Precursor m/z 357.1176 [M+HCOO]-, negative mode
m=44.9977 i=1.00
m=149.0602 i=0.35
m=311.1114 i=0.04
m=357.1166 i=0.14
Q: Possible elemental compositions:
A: C12H12N10O (-0.5 ppm), C14H15F3N4O (-1.3 ppm), C15H20O7 (-4.8 ppm); 23 CHNOPSFCl formulas within 5 ppm
Q: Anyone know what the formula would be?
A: C15H20O7
Q: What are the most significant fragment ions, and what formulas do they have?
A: 311.1114 C15H19O7-; 149.0602 C9H9O2-; 44.9977 CHO2-
Q: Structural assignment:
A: OCC=Cc1ccc(OC2OC(CO)C(O)C(O)C2O)cc1
Q: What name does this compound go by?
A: p-Coumaryl alcohol 4-O-glucoside
Q: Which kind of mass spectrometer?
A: Orbitrap ID-X
Q: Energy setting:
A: 15% (normalized)
